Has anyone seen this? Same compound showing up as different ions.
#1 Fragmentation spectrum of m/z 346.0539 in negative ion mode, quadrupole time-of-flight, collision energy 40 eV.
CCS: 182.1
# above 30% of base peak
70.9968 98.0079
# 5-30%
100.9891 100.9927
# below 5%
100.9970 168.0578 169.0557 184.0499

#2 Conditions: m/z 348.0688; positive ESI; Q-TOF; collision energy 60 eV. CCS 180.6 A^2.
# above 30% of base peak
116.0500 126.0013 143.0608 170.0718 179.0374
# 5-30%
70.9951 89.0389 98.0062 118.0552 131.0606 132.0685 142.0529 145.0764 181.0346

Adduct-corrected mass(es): 347.0612 from 346.0539 as [M-H]-, 347.0615 from 348.0688 as [M+H]+.
Formula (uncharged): C15H14ClN5OS. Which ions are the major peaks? from the [M-H]- precursor, 98.0079 C4H4NS-. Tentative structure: Cc1ccc(CNC(=O)c2scnc2C)c(-n2cc(Cl)cn2)n1.
